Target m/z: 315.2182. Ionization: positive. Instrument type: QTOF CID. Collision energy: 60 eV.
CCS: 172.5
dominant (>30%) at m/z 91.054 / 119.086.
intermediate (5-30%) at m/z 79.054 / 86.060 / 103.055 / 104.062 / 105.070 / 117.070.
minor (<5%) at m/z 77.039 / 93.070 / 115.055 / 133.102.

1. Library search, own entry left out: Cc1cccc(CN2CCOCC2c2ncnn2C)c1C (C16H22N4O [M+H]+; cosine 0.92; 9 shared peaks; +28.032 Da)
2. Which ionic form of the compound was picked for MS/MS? [M+H]+
3. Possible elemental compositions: C10H28ClFN8 (-0.1 ppm), C18H26N4O (+0.8 ppm), C8H24F2N10O (+2.1 ppm), C8H27FN10S (-5.0 ppm); 15 CHNOPSFCl formulas within 10 ppm
4. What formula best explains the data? C18H26N4O
5. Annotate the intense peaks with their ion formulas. 119.086 C9H11+, 117.070 C9H9+, 91.054 C7H7+
6. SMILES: CCc1ccc(C(NC(=O)CCCn2cncn2)C(C)C)cc1
